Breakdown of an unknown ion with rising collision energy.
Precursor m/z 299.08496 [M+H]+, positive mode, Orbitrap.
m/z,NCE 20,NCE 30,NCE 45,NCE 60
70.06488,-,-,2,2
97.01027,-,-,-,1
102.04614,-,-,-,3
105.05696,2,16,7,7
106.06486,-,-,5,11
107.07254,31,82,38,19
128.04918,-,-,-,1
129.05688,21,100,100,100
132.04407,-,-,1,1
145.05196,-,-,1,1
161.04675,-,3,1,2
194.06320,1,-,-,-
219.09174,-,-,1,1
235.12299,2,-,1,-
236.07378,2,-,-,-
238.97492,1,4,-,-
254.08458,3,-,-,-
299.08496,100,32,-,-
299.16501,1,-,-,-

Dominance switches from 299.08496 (C16H15N2O2S+) to 129.05688 (C9H7N+) across the collision energy range.
Q: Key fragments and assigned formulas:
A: 129.05688 C9H7N+, 107.07254 C7H9N+, 106.06486 C7H8N+, 105.05696 C7H7N+
Q: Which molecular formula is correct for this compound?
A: C16H14N2O2S
Q: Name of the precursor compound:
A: N-(2-methylphenyl)quinoline-5-sulfonamide
Q: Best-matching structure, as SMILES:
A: Cc1ccccc1NS(=O)(=O)c1cccc2ncccc12
